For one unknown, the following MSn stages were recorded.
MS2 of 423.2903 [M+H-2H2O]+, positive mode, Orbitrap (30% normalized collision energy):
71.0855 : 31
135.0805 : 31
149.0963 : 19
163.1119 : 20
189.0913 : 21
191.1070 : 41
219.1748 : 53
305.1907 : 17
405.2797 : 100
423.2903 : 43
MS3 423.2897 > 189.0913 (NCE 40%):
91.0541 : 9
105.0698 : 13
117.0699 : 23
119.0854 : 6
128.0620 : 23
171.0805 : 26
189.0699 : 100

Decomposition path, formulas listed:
C28H39O3+ -(C16H26O)-> C12H13O2+
{"formula": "C28H42O5", "smiles": "CC(C)C(C)C(O)C1CC23CC(=O)C4(O)C(=C2CCC3C1C)C=CC1(O)CC(O)CCC14C", "name": "3,5,9,23-Tetrahydroxy-18,22-cycloergosta-6,8(14)-dien-11-one", "reported_from": "Aspergillus nidulans, Aspergillus ustus"}
